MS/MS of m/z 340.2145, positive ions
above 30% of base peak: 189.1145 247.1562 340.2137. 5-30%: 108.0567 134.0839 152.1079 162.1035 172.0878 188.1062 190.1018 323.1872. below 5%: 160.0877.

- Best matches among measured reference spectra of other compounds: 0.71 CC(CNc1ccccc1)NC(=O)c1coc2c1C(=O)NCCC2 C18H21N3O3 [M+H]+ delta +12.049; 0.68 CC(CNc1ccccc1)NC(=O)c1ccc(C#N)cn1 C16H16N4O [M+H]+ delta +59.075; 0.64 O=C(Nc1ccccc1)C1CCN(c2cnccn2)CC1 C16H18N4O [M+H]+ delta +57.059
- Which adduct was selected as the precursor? [M+H]+
- Possible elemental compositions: C19H25N5O (+3.9 ppm), C16H29N5OS (-6.1 ppm), C16H35ClNO2P (-6.4 ppm), C16H31F2NO2S (+8.5 ppm); 20 CHNOPSFCl formulas within 10 ppm
- What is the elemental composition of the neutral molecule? C19H25N5O
- Which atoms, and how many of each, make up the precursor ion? C19H26N5O+
- Can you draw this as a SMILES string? CC(CNc1ccccc1)NC(=O)C1CCN(c2cnccn2)CC1
- Assigned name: N-[1-(phenylamino)propan-2-yl]-1-(pyrazin-2-yl)piperidine-4-carboxamide
- Instrument: Bruker timsTOF Pro 2
- Energy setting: stepped 20/40/60 eV
- Collision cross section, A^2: 178.6
